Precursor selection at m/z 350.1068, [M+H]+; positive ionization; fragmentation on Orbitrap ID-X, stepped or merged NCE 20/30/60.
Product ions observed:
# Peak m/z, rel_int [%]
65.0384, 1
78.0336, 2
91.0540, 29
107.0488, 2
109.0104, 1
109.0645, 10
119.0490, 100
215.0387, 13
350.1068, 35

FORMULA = C18H15N5OS
SMILES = n1nc(CNC(=O)c2ccccc2C)n2nc(-c3ccsc3)ccc12
